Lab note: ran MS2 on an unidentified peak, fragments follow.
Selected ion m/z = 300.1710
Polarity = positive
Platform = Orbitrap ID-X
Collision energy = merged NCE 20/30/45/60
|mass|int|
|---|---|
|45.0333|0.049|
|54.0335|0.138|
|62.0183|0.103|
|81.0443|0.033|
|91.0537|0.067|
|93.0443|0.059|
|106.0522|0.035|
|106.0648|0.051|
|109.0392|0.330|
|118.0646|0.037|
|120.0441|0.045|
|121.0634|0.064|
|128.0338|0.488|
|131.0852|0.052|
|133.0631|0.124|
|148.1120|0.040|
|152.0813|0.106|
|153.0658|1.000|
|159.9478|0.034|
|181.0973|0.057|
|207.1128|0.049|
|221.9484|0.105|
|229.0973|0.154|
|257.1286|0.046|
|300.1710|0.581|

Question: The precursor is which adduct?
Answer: [M+H]+
Question: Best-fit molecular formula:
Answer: C17H21N3O2
Question: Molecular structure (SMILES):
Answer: CCC1CN(c2ccccc2)CCN1C(=O)c1coc(C)n1
